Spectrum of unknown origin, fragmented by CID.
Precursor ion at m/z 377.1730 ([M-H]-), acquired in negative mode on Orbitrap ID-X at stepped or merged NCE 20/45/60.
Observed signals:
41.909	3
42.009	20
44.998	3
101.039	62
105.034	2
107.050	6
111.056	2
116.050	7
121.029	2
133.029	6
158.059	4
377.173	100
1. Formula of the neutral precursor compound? C20H22N6O2
2. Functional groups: tertiary amine, carbamate, benzene ring, piperazine
3. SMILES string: O=C(OCc1ccccc1)N1CCN(C(c2ccccc2)c2nn[nH]n2)CC1
